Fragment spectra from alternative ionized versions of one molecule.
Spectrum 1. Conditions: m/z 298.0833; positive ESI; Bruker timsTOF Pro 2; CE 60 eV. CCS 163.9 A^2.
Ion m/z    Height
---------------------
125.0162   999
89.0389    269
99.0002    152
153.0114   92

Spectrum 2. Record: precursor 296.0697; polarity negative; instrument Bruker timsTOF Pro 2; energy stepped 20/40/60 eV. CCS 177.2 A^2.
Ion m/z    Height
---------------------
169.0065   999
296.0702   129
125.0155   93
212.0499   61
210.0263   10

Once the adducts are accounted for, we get 297.0760 from 298.0833 as [M+H]+; 297.0770 from 296.0697 as [M-H]-.
Q: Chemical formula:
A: C14H16ClNO4
Q: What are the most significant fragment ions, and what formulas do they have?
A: from the [M+H]+ precursor, 153.0114 C8H6ClO+, 125.0162 C7H6Cl+, 89.0389 C7H5+
Q: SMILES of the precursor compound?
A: Cc1c(Cl)cccc1C(=O)N1CCOC(CC(=O)O)C1
Q: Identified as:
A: 2-[4-(3-chloro-2-methylbenzoyl)morpholin-2-yl]acetic acid
